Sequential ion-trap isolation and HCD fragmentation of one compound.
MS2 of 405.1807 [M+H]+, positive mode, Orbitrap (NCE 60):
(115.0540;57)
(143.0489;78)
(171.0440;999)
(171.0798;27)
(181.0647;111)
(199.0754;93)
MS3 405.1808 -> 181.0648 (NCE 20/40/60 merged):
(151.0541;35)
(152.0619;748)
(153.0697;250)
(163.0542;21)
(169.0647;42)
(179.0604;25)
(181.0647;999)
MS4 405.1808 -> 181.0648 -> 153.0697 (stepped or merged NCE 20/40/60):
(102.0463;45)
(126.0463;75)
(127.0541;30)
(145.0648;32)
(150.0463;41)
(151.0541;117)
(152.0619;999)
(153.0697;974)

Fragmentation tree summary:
C24H25N2O4+ -(C11H16N2O3)-> C13H9O+ -(CO)-> C12H9+
1. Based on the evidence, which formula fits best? C24H24N2O4
2. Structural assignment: CCOc1ccc2ccccc2c1C(=O)Nc1ccc(N2CCCC2=O)c(OC)c1
